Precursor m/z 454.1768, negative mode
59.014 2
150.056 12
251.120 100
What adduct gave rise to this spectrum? [M-H]-. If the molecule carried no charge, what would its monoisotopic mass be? 455.1845. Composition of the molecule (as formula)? C27H25N3O4. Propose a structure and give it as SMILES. C1Cc2ccccc2N(C(=O)C2CN(C(C)=O)c3ccccc3O2)C1C(=O)Nc1ccccc1. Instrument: Orbitrap ID-X. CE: NCE 15.
